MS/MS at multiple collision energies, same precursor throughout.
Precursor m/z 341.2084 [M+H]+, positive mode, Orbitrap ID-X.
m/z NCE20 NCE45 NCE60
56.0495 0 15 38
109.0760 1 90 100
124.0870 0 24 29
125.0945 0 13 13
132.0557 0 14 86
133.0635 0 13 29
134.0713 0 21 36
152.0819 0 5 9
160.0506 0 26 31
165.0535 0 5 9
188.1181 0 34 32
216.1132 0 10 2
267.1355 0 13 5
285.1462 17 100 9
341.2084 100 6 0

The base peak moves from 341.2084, C18H25N6O+, at the lowest energy to 109.0760, C6H9N2+, at the highest.
FRAGMENTS	285.1462 C14H17N6O+, 267.1355 C14H15N6+, 216.1132 C12H14N3O+, 188.1181 C11H14N3+, 160.0506 C8H6N3O+, 134.0713 C7H8N3+, 133.0635 C7H7N3+, 132.0557 C7H6N3+
FORMULA	C18H24N6O
SMILES	CCC(C)n1ncc2c(C(=O)Nc3c(C)nn(C)c3C)cc(C)nc21
NAME	1-(butan-2-yl)-6-methyl-N-(1,3,5-trimethyl-1H-pyrazol-4-yl)-1H-pyrazolo[3,4-b]pyridine-4-carboxamide
